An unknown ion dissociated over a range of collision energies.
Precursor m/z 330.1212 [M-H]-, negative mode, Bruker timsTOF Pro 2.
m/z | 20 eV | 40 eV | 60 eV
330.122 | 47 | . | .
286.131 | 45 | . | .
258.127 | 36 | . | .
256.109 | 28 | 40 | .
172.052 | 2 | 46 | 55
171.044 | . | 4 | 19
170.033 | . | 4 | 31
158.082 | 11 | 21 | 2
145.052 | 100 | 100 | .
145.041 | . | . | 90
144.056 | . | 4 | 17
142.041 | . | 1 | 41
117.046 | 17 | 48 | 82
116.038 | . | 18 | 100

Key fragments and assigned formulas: 286.131 C14H16N5O2-, 158.082 C7H12NO3-, 145.052 C7H5N4-. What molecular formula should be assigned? C15H17N5O4. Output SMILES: O=C(O)CN(C(=O)c1ccc(-n2cnnn2)cc1)C1CCOCC1.
